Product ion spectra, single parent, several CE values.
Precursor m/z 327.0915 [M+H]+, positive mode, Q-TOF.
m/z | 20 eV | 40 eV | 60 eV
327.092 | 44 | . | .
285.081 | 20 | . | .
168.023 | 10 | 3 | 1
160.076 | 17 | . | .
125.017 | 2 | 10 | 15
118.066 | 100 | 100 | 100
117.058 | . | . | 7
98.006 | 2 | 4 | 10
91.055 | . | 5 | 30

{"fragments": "285.081 C14H13N4OS+, 160.076 C10H10NO+, 118.066 C8H8N+, 98.006 C4H4NS+, 91.055 C7H7+", "formula": "C16H14N4O2S", "smiles": "CC(=O)N1c2ccccc2CC1c1nc(Cc2cncs2)no1"}
